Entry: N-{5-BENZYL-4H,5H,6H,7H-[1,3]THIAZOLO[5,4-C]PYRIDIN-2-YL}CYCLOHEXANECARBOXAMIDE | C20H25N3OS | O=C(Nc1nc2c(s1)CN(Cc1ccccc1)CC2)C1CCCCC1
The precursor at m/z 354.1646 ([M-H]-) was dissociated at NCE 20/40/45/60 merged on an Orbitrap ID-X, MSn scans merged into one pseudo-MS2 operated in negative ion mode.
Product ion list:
peak_mz: 56.980,83.991,125.018,151.087,235.091,354.163
Abund: 60,82,999,83,725,551
assignment: -,C3H2NS-,C5H5N2S-,-,C12H15N2OS-,C20H24N3OS-
